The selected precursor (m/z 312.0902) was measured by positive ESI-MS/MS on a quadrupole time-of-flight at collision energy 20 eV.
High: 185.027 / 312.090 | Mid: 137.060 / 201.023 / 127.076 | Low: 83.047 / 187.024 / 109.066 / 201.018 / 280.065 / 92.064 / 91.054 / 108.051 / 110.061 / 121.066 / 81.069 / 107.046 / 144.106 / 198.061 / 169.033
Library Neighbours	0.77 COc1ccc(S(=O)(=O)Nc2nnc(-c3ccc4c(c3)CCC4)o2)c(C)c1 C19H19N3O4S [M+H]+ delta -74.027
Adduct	[M+H-CH3OH]+
Neutral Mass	343.1090
Candidate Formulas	C15H21NO6S (+0.5 ppm), C10H22ClN5O4S (+3.0 ppm), C15H18FNO7 (+7.0 ppm); 65 CHNOPSFCl formulas within 10 ppm
Formula	C15H21NO6S
Fragments	201.023 C8H9O4S+, 185.027 C8H9O3S+, 137.060 C8H9O2+, 109.066 C7H9O+
Rdbe	6
Smiles	COCc1ccc(OC)c(S(=O)(=O)N(C)C2CC(C(=O)O)C2)c1
